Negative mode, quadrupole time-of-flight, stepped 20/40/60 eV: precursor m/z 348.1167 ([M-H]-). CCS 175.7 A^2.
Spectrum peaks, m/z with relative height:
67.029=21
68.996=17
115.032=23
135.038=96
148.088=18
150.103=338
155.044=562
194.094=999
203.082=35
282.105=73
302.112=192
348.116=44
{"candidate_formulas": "C17H17F2N3O3 (+0.5 ppm), C10H17F2N9OS (-1.5 ppm), C14H18F3N3O4 (-2.8 ppm), C11H20ClN7O4 (-7.3 ppm), C9H18F3N5O6 (+8.8 ppm); 78 CHNOPSFCl formulas within 10 ppm", "formula": "C17H17F2N3O3", "precursor_ion": "C17H16F2N3O3-", "fragments": "302.112 C16H14F2N3O-; 282.105 C16H13FN3O-; 203.082 C11H11N2O2-; 194.094 C9H12N3O2-; 150.103 C8H12N3-", "groups": "carboxylic acid, amide, benzene ring, piperidine, pyrazole, aryl fluoride", "smiles": "O=C(O)c1cn[nH]c1C1CCCCN1C(=O)Cc1cccc(F)c1F"}
